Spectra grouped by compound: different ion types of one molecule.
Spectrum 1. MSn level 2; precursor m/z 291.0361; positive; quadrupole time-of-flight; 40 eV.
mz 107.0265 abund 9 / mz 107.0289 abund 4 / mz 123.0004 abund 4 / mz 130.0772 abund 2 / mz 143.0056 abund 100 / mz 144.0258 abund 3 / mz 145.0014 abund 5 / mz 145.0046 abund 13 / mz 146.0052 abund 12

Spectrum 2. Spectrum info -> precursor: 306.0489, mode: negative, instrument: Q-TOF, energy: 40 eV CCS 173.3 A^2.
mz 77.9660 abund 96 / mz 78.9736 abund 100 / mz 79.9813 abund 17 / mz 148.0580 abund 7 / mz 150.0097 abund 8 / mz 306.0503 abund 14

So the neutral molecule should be 307.0554 from 291.0361 as [M+H-NH3]+; 307.0562 from 306.0489 as [M-H]-.
Molecular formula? C11H15ClFN3O2S
Assign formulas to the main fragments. from the [M+H-NH3]+ precursor, 143.0056 C7H5ClF+, 107.0289 C7H4F+
Any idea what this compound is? 4-[(4-chloro-3-fluorophenyl)methyl]piperazine-1-sulfonamide
Proposed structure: NS(=O)(=O)N1CCN(Cc2ccc(Cl)c(F)c2)CC1
